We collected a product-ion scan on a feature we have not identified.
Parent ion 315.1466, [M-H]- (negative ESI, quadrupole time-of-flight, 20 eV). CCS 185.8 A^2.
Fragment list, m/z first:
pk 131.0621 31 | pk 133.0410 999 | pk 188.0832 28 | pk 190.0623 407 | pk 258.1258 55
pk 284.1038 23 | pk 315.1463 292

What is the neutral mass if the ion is [M-H]-? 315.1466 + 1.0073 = 316.1539 Da.
A 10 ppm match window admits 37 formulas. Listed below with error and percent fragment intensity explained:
C16H20N4O3 +1.1 ppm, 100%
C9H20N10OS -1.1 ppm, 100%
C12H16N10O +9.6 ppm, 100%
C16H20N4O3 and C12H16N10O tie on the fragments. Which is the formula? C16H20N4O3 (+1.1 ppm, RDBE 9).
Fragment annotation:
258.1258 C14H16N3O2-, loss of C2H3NO
190.0623 C9H8N3O2-, loss of C7H11NO
133.0410 C7H5N2O-, loss of C9H14N2O2
131.0621 C8H7N2-, loss of C8H12N2O3
The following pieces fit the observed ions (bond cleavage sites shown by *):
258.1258 *Nc1cccc(NC(=O)c2cc(C(C)CC)no2)c1
190.0623 *C(=O)Nc1cccc(NC(=O)NC)c1
Taken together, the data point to CCC(C)c1cc(C(=O)Nc2cccc(NC(=O)NC)c2)on1 (C16H20N4O3).
